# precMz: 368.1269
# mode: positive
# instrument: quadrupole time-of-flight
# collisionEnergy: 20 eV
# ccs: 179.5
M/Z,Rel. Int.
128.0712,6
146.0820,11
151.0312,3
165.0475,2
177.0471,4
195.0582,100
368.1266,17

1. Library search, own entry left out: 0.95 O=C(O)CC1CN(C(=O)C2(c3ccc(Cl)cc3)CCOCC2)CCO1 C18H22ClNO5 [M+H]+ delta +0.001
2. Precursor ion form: [M+H]+
3. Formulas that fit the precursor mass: C12H17F4N7S (-1.6 ppm), C9H24ClFN5O5P (+2.3 ppm), C18H22ClNO5 (+2.7 ppm), C12H21N3O10 (-8.4 ppm); 99 CHNOPSFCl formulas within 10 ppm
4. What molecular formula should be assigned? C18H22ClNO5
5. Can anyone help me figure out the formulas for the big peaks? 195.0582 C11H12ClO+; 177.0471 C11H10Cl+; 146.0820 C6H12NO3+; 128.0712 C6H10NO2+
6. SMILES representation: O=C(O)CC1CN(C(=O)C2(c3cccc(Cl)c3)CCOCC2)CCO1
7. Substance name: 2-{4-[4-(3-chlorophenyl)oxane-4-carbonyl]morpholin-2-yl}acetic acid
